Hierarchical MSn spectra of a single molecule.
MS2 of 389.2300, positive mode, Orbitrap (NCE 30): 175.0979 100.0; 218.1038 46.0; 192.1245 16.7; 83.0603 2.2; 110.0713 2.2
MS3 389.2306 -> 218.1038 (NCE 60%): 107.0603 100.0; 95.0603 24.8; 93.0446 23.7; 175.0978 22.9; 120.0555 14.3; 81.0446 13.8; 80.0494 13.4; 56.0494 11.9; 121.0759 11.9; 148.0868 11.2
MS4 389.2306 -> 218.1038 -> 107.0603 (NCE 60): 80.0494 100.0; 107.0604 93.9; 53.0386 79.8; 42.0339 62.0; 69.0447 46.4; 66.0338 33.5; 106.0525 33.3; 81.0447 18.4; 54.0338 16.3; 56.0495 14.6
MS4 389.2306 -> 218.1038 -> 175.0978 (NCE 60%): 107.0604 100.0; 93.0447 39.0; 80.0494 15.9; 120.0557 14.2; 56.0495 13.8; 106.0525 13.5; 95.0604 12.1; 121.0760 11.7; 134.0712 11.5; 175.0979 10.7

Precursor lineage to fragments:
C19H29N6O3+ -(C9H17NO2)-> C10H12N5O+ -(CHNO)-> C9H11N4+
Q: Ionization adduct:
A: [M+H]+
Q: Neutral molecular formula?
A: C19H28N6O3
Q: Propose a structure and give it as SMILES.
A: CC(NC(=O)NC(c1nccn1C)c1nccn1C)C1CC(C(=O)O)C1(C)C
